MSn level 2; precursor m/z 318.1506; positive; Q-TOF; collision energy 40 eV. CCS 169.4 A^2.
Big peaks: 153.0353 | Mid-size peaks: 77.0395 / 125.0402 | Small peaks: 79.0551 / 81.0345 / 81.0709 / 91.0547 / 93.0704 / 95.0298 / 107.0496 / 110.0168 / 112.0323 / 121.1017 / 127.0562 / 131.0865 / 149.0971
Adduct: [M+H]+
Formula: C18H20FNO3
Name: 1-(2-fluoro-3-methoxybenzoyl)-2-(furan-2-yl)azepane
Smiles: COc1cccc(C(=O)N2CCCCCC2c2ccco2)c1F
